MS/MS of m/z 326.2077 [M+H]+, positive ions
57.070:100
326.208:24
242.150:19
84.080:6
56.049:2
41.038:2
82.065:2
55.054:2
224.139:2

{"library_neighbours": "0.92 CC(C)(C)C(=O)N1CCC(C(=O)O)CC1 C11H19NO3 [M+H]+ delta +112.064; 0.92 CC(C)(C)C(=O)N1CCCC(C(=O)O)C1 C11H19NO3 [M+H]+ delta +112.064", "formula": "C16H27N3O4", "fragments": "242.150 C11H20N3O3+, 84.080 C5H10N+, 57.070 C4H9+", "diagnostic_ions": "84.080 = tetrahydropyridinium (piperidine type); 57.070 = butyl cation", "smiles": "COCCN1C(=O)CN(C2CCN(C(=O)C(C)(C)C)CC2)C1=O", "name": "1-[1-(2,2-dimethylpropanoyl)piperidin-4-yl]-3-(2-methoxyethyl)imidazolidine-2,4-dione", "instrument": "Orbitrap ID-X", "collision_energy": "NCE 20/30/60 merged"}
